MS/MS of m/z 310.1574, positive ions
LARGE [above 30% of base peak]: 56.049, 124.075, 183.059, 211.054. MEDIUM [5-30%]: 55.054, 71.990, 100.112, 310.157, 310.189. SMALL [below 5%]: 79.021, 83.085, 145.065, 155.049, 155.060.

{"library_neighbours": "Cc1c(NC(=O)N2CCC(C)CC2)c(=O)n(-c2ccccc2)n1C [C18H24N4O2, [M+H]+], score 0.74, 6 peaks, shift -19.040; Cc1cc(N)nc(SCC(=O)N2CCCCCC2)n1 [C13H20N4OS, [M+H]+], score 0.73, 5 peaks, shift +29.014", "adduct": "[M+H]+", "candidate_formulas": "C13H25FNO4P (-1.3 ppm), C8H20FN9OS (+1.8 ppm), C15H23N3O2S (-3.2 ppm), C12H25Cl2N5 (+4.6 ppm), C15H20F5N (-4.7 ppm); 13 CHNOPSFCl formulas within 5 ppm", "formula": "C15H23N3O2S", "groups": "amide, thioether, pyrimidine", "smiles": "CCc1c(C)[nH]c(SCC(=O)NC2CCCCC2)nc1=O", "instrument": "Orbitrap ID-X, MSn scans merged into one pseudo-MS2", "collision_energy": "stepped or merged NCE 20/30/40/60"}
